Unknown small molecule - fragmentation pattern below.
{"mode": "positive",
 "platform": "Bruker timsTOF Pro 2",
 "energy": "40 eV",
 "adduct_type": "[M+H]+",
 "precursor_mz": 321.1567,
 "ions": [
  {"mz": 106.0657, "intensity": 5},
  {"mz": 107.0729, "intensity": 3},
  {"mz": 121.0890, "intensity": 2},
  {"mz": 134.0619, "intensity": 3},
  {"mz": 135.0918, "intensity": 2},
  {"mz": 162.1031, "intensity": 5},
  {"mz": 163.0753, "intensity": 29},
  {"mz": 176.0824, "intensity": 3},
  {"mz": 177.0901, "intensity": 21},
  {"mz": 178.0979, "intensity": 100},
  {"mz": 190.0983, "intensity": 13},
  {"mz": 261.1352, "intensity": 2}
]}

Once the [M+H]+ adduct is accounted for, M = 321.1567 - 1.0073 = 320.1494 Da.
The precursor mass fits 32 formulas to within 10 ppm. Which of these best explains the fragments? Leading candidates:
C15H20N4O4 +3.0 ppm, 100%
C13H17FN8O -4.7 ppm, 100%
C15H21ClN6 -6.9 ppm, 99%
C14H23F2N2O2P +9.1 ppm, 100%
Parsimony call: C15H20N4O4 (+3.0 ppm, RDBE 8) beats C13H17FN8O, which covers the fragments equally but needs more heteroatom kinds.
Identify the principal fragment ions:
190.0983 C10H12N3O+, loss of C5H9NO3
178.0979 C9H12N3O+, loss of C6H9NO3
176.0824 C9H10N3O+, loss of C6H11NO3
162.1031 C9H12N3+, loss of C6H9NO4
Answer: C15H20N4O4, COC(=O)C(C)NC(=O)COc1nn(C)c2nc(C)cc(C)c12
